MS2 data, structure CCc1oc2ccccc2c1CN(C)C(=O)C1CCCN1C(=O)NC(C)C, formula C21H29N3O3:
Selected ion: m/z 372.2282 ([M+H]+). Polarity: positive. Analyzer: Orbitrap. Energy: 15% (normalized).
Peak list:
over 30%:
129.102 159.080 214.155
5 to 30%:
155.118 183.113
up to 5%:
70.065 287.176
